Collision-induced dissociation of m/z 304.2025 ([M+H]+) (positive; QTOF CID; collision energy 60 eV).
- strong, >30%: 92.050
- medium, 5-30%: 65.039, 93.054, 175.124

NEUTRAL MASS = 303.1947
FORMULA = C17H25N3O2
SMILES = O=C(C1CCCCN1Cc1cccnc1)N1CCCC(O)C1
NAME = 1-{1-[(pyridin-3-yl)methyl]piperidine-2-carbonyl}piperidin-3-ol
